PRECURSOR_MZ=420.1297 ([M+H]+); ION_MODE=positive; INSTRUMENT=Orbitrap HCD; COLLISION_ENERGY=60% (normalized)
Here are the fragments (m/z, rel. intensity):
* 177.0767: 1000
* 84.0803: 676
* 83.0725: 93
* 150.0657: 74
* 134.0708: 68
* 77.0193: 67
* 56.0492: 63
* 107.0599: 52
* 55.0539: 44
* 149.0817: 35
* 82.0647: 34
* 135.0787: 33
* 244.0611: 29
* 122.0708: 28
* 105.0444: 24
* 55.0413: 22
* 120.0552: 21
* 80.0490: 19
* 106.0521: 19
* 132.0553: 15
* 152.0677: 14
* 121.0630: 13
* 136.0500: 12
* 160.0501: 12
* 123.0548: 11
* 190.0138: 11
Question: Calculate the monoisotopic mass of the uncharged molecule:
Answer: 419.1239
Question: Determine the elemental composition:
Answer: C16H20F3N5O3S
Question: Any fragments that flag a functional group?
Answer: 84.0803 = tetrahydropyridinium (piperidine type)
Question: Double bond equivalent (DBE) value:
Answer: 8
Question: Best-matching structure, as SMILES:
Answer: Cn1cc(-c2cnc(OC3CCN(S(=O)(=O)CCC(F)(F)F)CC3)nc2)cn1
